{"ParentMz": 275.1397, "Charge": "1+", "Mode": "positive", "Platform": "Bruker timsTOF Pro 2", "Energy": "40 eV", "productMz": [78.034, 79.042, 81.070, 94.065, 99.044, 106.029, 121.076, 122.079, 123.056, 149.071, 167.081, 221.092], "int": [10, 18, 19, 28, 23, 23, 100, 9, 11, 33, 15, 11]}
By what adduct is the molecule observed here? [M+H]+. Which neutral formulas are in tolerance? C15H18N2O3 (+2.5 ppm), C11H22F3O2P (+5.4 ppm), C13H15FN6 (-6.6 ppm), C8H15FN8O2 (+8.1 ppm); 19 CHNOPSFCl formulas within 10 ppm. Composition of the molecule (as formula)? C15H18N2O3. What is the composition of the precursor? C15H19N2O3+. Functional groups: ester; amide; pyridine. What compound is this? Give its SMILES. O=C(NCCOC(=O)C1CC=CCC1)c1ccncc1. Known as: 2-[(pyridin-4-yl)formamido]ethyl cyclohex-3-ene-1-carboxylate.
